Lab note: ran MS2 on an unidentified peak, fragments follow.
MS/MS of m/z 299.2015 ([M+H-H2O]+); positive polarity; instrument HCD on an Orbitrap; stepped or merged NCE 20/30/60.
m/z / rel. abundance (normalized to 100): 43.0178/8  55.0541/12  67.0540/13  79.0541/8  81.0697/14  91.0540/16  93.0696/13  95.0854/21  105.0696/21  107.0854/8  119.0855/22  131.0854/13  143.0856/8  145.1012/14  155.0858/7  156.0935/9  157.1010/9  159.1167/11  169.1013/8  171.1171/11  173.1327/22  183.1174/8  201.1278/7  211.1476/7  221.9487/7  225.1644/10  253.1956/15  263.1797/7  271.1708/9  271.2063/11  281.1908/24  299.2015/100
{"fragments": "281.1908 C20H25O+; 271.2063 C19H27O+; 253.1956 C19H25+", "neutral_losses": "H2O (water) to 281.1908; CO (carbon monoxide) to 271.2063", "formula": "C20H28O3", "class": "Organooxygen compounds / Alcohols and polyols", "groups": "ketone; alcohol; epoxide", "smiles": "C=C1C2=CC(O)C(C)C1(C)CCC(C)=CCCC1(C)OC1C2=O"}
